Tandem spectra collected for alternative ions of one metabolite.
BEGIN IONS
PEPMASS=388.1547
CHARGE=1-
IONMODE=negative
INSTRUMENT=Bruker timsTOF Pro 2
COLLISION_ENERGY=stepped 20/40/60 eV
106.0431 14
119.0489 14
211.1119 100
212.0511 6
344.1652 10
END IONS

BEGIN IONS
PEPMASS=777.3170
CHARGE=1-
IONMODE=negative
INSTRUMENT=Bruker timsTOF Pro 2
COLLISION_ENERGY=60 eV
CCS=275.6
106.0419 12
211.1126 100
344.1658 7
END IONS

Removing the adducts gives 389.1620 from 388.1547 as [M-H]-, 389.1621 from 777.3170 as [2M-H]-.
Which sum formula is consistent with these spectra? C24H23NO4
Annotate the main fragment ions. from the [2M-H]- precursor, 344.1658 C23H22NO2-; 211.1126 C15H15O-; 106.0419 C7H6O-
SMILES: Cc1cccc(COc2cccc(CC(=O)Nc3cccc(CC(=O)O)c3)c2)c1
